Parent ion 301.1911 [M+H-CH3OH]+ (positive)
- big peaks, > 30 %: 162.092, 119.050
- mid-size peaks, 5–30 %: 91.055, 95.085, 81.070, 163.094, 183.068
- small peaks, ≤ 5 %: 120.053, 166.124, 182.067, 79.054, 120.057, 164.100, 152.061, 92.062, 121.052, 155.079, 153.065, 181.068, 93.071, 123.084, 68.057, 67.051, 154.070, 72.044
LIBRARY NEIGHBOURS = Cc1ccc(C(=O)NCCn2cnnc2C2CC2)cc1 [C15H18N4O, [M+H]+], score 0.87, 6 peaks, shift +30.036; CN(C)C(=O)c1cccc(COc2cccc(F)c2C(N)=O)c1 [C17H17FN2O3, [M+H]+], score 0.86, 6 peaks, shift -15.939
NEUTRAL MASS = 332.2100
FORMULA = C19H28N2O3
FRAGMENTS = 162.092 C10H12NO+, 119.050 C8H7O+, 91.055 C7H7+
SMILES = C(=O)(CC1CCCCC1)NCCNC(=O)c1cccc(COC)c1
INSTRUMENT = Bruker timsTOF Pro 2
COLLISION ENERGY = 40 eV
CCS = 181.7
